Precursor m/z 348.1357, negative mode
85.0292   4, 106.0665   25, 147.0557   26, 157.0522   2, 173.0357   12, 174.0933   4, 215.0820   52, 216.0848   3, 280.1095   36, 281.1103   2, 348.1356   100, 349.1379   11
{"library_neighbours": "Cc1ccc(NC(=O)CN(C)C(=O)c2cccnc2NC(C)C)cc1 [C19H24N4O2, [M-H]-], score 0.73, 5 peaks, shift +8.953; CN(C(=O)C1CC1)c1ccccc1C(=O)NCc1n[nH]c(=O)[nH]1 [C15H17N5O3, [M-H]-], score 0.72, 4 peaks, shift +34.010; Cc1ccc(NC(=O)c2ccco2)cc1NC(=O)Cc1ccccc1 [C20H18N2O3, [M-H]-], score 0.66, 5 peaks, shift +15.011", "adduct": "[M-H]-", "formula": "C20H19N3O3", "precursor_ion": "C20H18N3O3-", "fragments": "280.1095 C16H14N3O2-; 215.0820 C12H11N2O2-; 147.0557 C8H7N2O-", "smiles": "Cc1nc2cc(NC(=O)c3ccccc3N(C)C(=O)C3CC3)ccc2o1", "instrument": "Bruker timsTOF Pro 2", "collision_energy": "20/40/60 eV combined", "ccs": "189.0"}
